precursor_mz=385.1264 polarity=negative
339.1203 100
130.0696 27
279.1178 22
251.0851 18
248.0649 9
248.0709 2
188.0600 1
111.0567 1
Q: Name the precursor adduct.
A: [M+HCOO]-
Q: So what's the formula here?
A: C16H24N2O2S2
Q: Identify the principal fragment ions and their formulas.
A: 339.1203 C16H23N2O2S2-; 279.1178 C14H19N2O2S-; 130.0696 C6H12NS-
Q: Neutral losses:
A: CH2O2 (formic acid from the adduct) to 339.1203
Q: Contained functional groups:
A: urea, thioether, benzene ring
Q: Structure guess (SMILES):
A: CC1(C)CN(C(=O)NCCS(=O)Cc2ccccc2)CCS1
Q: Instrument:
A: Bruker timsTOF Pro 2
Q: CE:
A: 20 eV
Q: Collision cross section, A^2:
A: 191.1
